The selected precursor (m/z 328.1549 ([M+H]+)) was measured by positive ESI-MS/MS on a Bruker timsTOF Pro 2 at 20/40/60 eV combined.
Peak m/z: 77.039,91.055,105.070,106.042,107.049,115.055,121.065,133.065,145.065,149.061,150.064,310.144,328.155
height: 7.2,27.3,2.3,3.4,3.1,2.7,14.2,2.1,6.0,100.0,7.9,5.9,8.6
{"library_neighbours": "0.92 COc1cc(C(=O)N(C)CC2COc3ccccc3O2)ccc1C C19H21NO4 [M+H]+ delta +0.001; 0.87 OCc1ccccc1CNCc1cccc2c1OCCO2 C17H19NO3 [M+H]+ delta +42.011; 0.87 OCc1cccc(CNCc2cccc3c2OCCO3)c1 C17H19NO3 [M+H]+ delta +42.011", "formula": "C19H21NO4", "fragments": "149.061 C9H9O2+; 145.065 C10H9O+; 121.065 C8H9O+; 91.055 C7H7+; 77.039 C6H5+", "smiles": "COc1cc(C(=O)NC2(CO)COc3ccccc3C2)ccc1C"}
